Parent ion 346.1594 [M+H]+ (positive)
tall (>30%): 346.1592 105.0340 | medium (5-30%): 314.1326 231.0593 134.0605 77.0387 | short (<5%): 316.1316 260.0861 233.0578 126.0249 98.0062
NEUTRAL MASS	345.1511
FORMULA	C18H23N3O2S
FRAGMENTS	314.1326 C17H20N3OS+, 231.0593 C12H11N2OS+, 134.0605 C8H8NO+, 105.0340 C7H5O+, 98.0062 C4H4NS+, 77.0387 C6H5+
NEUTRAL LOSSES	CH4O (methanol) to 314.1326
SMILES	COC1CCN(Cc2csc(CNC(=O)c3ccccc3)n2)CC1
NAME	N-({4-[(4-methoxypiperidin-1-yl)methyl]-1,3-thiazol-2-yl}methyl)benzamide
INSTRUMENT	Bruker timsTOF Pro 2
COLLISION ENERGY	stepped 20/40/60 eV
CCS	179.3
